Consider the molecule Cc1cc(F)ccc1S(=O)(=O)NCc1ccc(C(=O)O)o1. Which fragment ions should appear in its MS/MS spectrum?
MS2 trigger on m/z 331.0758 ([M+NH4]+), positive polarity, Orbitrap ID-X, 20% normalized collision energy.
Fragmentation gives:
Intense: m/z 125.0232 [C6H5O3+]
Moderate: m/z 202.0331 [C8H9FNO2S+]	314.0491 [C13H13FNO5S+]
